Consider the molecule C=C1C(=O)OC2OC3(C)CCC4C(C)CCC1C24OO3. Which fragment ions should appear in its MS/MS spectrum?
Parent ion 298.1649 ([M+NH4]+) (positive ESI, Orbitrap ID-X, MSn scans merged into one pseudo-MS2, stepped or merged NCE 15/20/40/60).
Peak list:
<pre>
43.0179[49]
91.0543[100]
93.0699[41]
105.0701[52]
131.0854[42]
177.0908[77]
217.1223[61]
</pre>
